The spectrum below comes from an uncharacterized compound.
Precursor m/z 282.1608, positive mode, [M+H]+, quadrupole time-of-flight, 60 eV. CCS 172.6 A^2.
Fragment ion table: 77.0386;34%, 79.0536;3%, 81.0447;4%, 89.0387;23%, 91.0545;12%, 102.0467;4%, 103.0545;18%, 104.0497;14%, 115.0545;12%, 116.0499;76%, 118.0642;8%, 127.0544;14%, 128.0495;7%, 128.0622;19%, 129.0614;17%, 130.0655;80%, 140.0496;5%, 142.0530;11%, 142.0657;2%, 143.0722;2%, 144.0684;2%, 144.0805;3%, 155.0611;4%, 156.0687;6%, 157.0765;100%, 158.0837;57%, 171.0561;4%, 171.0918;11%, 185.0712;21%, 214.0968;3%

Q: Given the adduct [M+H]+, what is the neutral mass? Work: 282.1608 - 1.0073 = 281.1535 Da.
10 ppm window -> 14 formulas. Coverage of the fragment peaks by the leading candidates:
C17H19N3O +2.5 ppm, 95%
C7H17F2N9O +4.0 ppm, 77%
C10H16FN9 +8.0 ppm, 90%
No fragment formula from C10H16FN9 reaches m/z 171.0561, yet C17H19N3O explains it as C10H7N2O+.
best_formula=C17H19N3O ppm_error=+2.5 rdbe=10
Fragment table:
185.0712 C11H9N2O+, loss of C6H11N
158.0837 C10H10N2+, loss of C7H10NO
157.0765 C10H9N2+, loss of C7H11NO
142.0530 C9H6N2+, loss of C8H14NO
128.0495 C9H6N+, loss of C8H14N2O
104.0497 C7H6N+, loss of C10H14N2O
77.0386 C6H5+, loss of C11H15N3O; phenyl
Pieces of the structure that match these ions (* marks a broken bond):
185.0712 *C(=O)c1cc(-c2ccccc2)nn1C
158.0837 *c1cc(-c2ccccc2)nn1C
157.0765 *c1cc(-c2ccccc2)nn1C
142.0530 *c1cc(-c2ccccc2)nn1*
All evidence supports C17H19N3O with the connectivity Cn1nc(-c2ccccc2)cc1C(=O)N1CCC12CCC2.
